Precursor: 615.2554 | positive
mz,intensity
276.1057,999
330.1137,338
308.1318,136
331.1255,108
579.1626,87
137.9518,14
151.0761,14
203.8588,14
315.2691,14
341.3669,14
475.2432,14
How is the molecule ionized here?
[2M+H]+
Candidate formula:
C16H21NO3S
What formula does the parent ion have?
C32H43N2O6S2+
What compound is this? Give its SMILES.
CCN(CC(OC)OC)C(=O)Cc1csc2ccccc12
MS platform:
Bruker timsTOF Pro 2
Collision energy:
20 eV
Collision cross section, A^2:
229.0
